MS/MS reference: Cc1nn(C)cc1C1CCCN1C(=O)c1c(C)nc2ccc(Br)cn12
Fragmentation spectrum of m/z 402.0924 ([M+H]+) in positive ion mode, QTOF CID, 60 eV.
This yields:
    130.0533 : 42 C8H6N2+
    132.0694 : 47 C8H8N2+
    155.9453 : 58
    209.9791 : 55 C8H7BrN2+
    236.9660 : 100 C9H6BrN2O+
